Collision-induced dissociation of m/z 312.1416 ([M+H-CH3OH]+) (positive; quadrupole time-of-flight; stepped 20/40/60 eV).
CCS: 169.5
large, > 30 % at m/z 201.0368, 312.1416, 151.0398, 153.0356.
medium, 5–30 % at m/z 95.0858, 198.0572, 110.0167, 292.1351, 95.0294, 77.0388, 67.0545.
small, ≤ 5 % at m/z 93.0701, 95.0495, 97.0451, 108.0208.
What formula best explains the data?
C17H23F2NO4
What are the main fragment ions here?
292.1351 C16H19FNO3+; 201.0368 C9H7F2O3+; 198.0572 C9H9FNO3+; 151.0398 C8H7O3+; 95.0858 C7H11+; 93.0701 C7H9+; 77.0388 C6H5+; 67.0545 C5H7+
Neutral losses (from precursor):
FH (hydrogen fluoride) to 292.1351
Translate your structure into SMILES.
COc1ccc(C(=O)NCC2(OC)CCCCC2)c(OC(F)F)c1
